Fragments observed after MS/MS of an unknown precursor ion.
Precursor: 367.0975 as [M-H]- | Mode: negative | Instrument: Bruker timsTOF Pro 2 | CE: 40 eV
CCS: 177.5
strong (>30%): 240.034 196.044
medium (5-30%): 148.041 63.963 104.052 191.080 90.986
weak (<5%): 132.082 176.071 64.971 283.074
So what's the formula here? C16H20N2O6S
Annotated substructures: carboxylic acid; amide; aniline nitrogen; sulfonamide; benzene ring; morpholine
In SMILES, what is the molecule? O=C(O)CC1CN(C(=O)c2ccc(N3CCCS3(=O)=O)cc2)CCO1
